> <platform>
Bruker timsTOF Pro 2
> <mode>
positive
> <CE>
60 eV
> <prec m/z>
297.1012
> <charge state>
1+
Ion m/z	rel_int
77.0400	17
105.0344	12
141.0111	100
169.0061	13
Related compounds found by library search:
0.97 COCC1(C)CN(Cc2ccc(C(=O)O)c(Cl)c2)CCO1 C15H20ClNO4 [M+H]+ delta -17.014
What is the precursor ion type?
[M+H]+
Formulas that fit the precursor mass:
C15H12F4N2 (+0.9 ppm), C12H13F5N2O (-3.0 ppm), C20H12N2O (-3.5 ppm), C14H17ClN2O3 (+3.9 ppm); 42 CHNOPSFCl formulas within 10 ppm
Empirical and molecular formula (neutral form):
C14H17ClN2O3
Candidate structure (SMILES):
C(c1ccc(C(=O)O)c(Cl)c1)N1CCNC(=O)C1(C)C
What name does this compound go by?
2-chloro-4-[(2,2-dimethyl-3-oxopiperazin-1-yl)methyl]benzoic acid
